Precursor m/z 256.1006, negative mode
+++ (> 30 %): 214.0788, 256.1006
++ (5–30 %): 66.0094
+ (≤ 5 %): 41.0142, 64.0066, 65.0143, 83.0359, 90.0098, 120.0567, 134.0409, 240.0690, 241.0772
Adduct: [M-H]-
Candidate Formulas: C7H20ClN5OS (+0.7 ppm), C13H12FN5 (+0.8 ppm), C6H20N5O2PS (+1.3 ppm), C10H21F2NS2 (-1.8 ppm), C12H19NO3S (-2.7 ppm); 7 CHNOPSFCl formulas within 5 ppm
Formula: C13H12FN5
Smiles: CCc1cc(Nc2ccc(F)cc2)n2ncnc2n1
Instrument: Orbitrap ID-X, MSn scans merged into one pseudo-MS2
Collision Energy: NCE 20/40/45/60 merged
